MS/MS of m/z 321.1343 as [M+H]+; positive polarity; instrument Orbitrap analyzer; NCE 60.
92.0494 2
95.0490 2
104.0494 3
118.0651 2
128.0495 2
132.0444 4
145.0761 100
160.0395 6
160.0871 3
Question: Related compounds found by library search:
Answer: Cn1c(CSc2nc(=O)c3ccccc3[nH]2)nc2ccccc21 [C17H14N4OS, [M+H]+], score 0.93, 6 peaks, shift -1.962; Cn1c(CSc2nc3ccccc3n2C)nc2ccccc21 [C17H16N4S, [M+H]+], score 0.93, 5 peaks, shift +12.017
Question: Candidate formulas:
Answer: C18H24OS2 (+0.5 ppm), C18H16N4O2 (-0.9 ppm), C15H20ClF3N2 (+1.0 ppm), C8H22F2N6OS2 (+1.8 ppm); 27 CHNOPSFCl formulas within 5 ppm
Question: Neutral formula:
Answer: C18H16N4O2
Question: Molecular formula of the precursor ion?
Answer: C18H17N4O2+
Question: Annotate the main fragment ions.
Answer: 160.0395 C9H6NO2+, 145.0761 C9H9N2+, 132.0444 C8H6NO+, 104.0494 C7H6N+
Question: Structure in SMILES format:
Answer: Cn1c(CNC(=O)Cc2noc3ccccc23)nc2ccccc21
